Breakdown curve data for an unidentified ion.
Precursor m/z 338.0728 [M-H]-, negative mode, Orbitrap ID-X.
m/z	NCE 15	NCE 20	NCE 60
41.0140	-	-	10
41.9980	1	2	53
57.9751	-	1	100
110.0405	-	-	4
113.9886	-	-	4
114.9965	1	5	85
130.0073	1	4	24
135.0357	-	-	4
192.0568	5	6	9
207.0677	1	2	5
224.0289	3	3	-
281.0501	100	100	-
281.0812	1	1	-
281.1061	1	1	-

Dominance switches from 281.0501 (C11H10FN4O2S-) to 57.9751 (CNS-) across the collision energy range.
{"fragments": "281.0501 C11H10FN4O2S-; 57.9751 CNS-; 41.9980 CNO-; 41.0140 CHN2-", "formula": "C13H14FN5O3S", "smiles": "CNC(=O)NC(=O)CSc1nnc(CNc2ccc(F)cc2)o1"}
